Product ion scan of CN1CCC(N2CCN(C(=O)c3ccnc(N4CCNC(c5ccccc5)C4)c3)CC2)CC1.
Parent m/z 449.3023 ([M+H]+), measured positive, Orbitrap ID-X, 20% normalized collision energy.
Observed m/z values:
mz & Rel. Int. & Annotation \\
449.302 & 100 & C26H37N6O+ \\
330.229 & 4 & C18H28N5O+ \\
259.181 & 4 &  \\
225.196 & 21 &  \\
184.181 & 2 & C10H22N3+ \\
167.118 & 3 & C9H15N2O+ \\
98.096 & 39 & C6H12N+ \\
